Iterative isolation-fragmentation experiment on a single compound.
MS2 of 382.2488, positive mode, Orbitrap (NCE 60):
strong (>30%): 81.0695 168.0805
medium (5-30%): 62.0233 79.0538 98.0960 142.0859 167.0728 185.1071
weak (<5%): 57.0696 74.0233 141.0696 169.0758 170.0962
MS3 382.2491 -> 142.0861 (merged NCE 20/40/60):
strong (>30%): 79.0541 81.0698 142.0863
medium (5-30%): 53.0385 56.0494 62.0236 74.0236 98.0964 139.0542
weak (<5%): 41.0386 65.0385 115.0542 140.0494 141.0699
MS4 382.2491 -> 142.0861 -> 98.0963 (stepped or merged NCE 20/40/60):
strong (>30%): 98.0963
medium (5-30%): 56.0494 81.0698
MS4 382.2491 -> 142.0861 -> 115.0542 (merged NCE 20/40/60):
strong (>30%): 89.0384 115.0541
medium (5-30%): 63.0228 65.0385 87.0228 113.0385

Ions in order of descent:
C23H32N3O2+ -(C16H20N2)-> C7H12NO2+ -(CO2)-> C6H12N+
Which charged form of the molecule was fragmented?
[M+H]+
Deduce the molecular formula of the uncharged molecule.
C23H31N3O2
Molecular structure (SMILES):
c1ccc(-c2ccncc2)cc1CNC1CCC(NC(=O)OC(C)(C)C)CC1
